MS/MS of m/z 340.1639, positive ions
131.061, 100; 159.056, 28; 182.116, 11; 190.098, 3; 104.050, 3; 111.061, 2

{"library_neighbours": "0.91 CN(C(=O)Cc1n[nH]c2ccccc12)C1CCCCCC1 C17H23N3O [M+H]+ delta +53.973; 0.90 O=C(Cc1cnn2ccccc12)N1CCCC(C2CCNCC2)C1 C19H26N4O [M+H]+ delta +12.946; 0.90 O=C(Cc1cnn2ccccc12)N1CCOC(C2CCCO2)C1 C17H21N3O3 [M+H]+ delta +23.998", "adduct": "[M+H]+", "candidate_formulas": "C17H20F3N3O (+2.3 ppm), C11H22FN5O6 (+3.6 ppm), C12H21N9OS (-6.9 ppm), C17H26NO4P (-9.8 ppm); 42 CHNOPSFCl formulas within 10 ppm", "formula": "C17H20F3N3O", "rdbe": "8", "smiles": "n1[nH]c2ccccc2c1CC(=O)N(C)C1CCC(C(F)(F)F)CC1", "instrument": "Bruker timsTOF Pro 2", "collision_energy": "40 eV", "ccs": "180.6"}
